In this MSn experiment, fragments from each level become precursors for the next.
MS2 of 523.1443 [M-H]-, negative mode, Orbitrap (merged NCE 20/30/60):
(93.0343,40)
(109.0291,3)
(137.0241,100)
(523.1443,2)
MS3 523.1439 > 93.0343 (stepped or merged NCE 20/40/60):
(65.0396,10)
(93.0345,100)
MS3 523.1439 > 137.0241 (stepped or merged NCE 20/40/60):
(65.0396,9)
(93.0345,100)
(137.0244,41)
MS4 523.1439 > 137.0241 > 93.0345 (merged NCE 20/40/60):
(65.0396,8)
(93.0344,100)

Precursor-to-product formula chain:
C24H27O13- -(C18H22O12)-> C6H5O-
C24H27O13- -(C17H22O10)-> C7H5O3- -(CO2)-> C6H5O-
FORMULA	C24H28O13
CLASS	Organooxygen compounds / Carbohydrates and carbohydrate conjugates
SMILES	O=C(OCC1(O)COC(OC2C(Oc3ccc(O)cc3)OC(CO)C(O)C2O)C1O)c1ccc(O)cc1
REPORTED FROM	Myrsine seguinii
